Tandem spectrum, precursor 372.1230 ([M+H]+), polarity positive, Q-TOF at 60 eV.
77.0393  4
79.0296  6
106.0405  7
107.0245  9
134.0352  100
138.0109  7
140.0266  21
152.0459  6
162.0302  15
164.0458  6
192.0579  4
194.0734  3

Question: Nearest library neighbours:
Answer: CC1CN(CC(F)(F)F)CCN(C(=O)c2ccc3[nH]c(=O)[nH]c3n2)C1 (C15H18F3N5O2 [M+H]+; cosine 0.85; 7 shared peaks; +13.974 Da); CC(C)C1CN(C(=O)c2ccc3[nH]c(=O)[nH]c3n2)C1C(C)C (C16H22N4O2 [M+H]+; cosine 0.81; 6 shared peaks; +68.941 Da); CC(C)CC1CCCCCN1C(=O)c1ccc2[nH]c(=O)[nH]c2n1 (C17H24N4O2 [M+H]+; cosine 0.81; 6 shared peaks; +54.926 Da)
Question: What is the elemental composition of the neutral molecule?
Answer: C18H18ClN5O2
Question: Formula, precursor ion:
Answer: C18H19ClN5O2+
Question: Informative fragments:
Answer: 77.0393 = phenyl
Question: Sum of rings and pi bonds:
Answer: 12
Question: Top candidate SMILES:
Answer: O=C(NCC1CCN(c2ccccc2Cl)C1)c1ccc2[nH]c(=O)[nH]c2n1
Question: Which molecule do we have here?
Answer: N-{[1-(2-chlorophenyl)pyrrolidin-3-yl]methyl}-2-oxo-1H,2H,3H-imidazo[4,5-b]pyridine-5-carboxamide
